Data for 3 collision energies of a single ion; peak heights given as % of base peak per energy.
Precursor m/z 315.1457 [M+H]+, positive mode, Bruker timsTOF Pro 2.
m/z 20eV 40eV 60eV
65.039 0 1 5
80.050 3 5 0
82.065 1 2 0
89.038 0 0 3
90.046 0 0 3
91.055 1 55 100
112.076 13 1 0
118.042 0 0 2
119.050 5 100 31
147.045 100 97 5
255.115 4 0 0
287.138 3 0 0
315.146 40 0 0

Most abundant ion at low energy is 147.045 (C9H7O2+); at high energy it is 91.055 (C7H7+).
FORMULA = C16H18N4O3
NAME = 4-[(3S,4S)-1-(1,3-dihydro-2-benzofuran-5-carbonyl)-4-methoxypyrrolidin-3-yl]-1H-1,2,3-triazole
SMILES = COC1CN(C(=O)c2ccc3c(c2)COC3)CC1c1c[nH]nn1
